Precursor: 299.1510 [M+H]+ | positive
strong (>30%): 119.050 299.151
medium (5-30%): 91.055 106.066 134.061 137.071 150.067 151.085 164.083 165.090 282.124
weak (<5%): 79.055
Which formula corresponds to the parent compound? C16H18N4O2. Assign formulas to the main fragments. 150.067 C7H8N3O+, 134.061 C8H8NO+, 119.050 C8H7O+. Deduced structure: COc1cc2c(nn1)CCN(Cc1cccc(C(N)=O)c1)C2. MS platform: Bruker timsTOF Pro 2. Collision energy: stepped 20/40/60 eV.
